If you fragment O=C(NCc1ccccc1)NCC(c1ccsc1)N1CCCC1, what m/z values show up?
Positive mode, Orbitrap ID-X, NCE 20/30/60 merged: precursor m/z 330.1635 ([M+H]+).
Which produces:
330.163 18 C18H24N3OS+
259.090 43 C14H15N2OS+
216.084 4
199.057 2
197.111 8 C10H17N2S+
126.037 100 C6H8NS+
99.026 18 C5H7S+
97.010 9 C5H5S+
93.057 13 C6H7N+
91.054 13 C7H7+
72.080 5 C4H10N+
